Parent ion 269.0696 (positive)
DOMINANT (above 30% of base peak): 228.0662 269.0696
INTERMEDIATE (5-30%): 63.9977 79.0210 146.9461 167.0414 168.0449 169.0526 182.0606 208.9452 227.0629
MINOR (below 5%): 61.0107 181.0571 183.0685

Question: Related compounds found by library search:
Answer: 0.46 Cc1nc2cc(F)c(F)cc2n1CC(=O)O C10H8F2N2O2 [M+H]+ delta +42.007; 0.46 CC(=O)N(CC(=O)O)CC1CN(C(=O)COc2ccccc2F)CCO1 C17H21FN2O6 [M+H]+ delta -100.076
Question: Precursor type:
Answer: [M+Na]+
Question: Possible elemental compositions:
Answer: C13H11FN2O2 (-0.3 ppm), C8H12ClFN6 (+3.2 ppm), C7H17Cl2FN4 (-4.3 ppm); 12 CHNOPSFCl formulas within 5 ppm
Question: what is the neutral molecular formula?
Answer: C13H11FN2O2
Question: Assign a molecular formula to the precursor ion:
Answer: C13H11FN2NaO2+
Question: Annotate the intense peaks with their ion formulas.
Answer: 228.0662 C11H10FN2NaO+
Question: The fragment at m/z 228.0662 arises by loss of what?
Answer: C2HO
Question: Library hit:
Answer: 1-(2-fluorophenyl)-1H,4H,5H,6H-cyclopenta[c]pyrazole-3-carboxylic acid
Question: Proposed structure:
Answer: O=C(O)c1nn(-c2ccccc2F)c2c1CCC2
Question: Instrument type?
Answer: Orbitrap ID-X, MSn scans merged into one pseudo-MS2
Question: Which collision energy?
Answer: stepped or merged NCE 20/30/40/60
